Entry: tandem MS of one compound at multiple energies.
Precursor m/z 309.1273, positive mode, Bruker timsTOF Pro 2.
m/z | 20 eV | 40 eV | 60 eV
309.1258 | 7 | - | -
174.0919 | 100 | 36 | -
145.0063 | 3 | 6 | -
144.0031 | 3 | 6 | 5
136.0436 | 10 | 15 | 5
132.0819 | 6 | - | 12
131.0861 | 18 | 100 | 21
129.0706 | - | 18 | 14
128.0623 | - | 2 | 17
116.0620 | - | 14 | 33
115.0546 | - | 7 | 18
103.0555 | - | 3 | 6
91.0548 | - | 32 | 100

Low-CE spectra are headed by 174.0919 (C11H12NO+); high-CE spectra are headed by 91.0548 (C7H7+).
By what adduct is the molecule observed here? [M+H]+. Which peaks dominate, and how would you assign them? 174.0919 C11H12NO+; 136.0436 C4H10NO2S+; 132.0819 C9H10N+; 131.0861 C10H11+; 129.0706 C10H9+; 128.0623 C10H8+; 116.0620 C9H8+; 115.0546 C9H7+. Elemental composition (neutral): C15H20N2O3S. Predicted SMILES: CC1c2ccccc2CCN1C(=O)N1CCS(=O)(=O)CC1. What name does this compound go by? 4-(1-methyl-1,2,3,4-tetrahydroisoquinoline-2-carbonyl)-1lambda6-thiomorpholine-1,1-dione.
